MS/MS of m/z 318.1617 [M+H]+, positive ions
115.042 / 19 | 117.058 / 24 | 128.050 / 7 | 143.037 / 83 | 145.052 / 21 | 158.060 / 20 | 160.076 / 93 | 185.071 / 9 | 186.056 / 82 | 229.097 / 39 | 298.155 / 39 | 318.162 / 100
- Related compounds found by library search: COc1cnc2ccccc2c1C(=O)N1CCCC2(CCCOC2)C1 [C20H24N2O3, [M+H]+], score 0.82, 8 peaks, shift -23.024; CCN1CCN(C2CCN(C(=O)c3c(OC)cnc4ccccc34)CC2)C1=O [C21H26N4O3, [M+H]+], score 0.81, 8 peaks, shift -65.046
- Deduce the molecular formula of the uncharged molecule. C17H20FN3O2
- Which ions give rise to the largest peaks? 298.155 C17H20N3O2+; 229.097 C13H13N2O2+; 186.056 C11H8NO2+; 160.076 C10H10NO+; 143.037 C9H5NO+
- Neutral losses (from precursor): FH (hydrogen fluoride) to 298.155
- Molecular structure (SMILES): COc1cnc2ccccc2c1C(=O)N1CCNCC(C)(F)C1
- Which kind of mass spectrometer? Bruker timsTOF Pro 2
- Which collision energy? stepped 20/40/60 eV
- CCS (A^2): 171.2
